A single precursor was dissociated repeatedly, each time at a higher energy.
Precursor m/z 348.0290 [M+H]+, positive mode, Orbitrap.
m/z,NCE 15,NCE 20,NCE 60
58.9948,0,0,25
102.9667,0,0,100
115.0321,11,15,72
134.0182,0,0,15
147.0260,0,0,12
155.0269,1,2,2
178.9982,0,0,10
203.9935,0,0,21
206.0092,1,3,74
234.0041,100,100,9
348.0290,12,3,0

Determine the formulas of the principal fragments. 234.0041 C11H8NOS2+, 206.0092 C10H8NS2+, 203.9935 C10H6NS2+, 115.0321 C4H7N2S+, 58.9948 C2H3S+
Give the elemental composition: C15H13N3OS3
Tentative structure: C(=O)(CSc1nc(-c2ccccc2)cs1)Nc1nc(C)cs1
